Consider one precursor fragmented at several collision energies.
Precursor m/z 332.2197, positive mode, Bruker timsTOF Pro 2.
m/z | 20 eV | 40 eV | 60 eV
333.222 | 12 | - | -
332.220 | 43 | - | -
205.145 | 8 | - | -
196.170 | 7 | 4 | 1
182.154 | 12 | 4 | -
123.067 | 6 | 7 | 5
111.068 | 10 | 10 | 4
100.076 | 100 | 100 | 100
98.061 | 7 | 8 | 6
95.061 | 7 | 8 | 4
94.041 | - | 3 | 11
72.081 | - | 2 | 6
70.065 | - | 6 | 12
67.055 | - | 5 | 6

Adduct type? [M+H]+
Major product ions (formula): 182.154 C11H20NO+, 100.076 C5H10NO+, 70.065 C4H8N+
Assigned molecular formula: C16H25N7O
Which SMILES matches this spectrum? c1cc2nnnn2nc1NCC1(CN2CCOCC2)CCCCC1
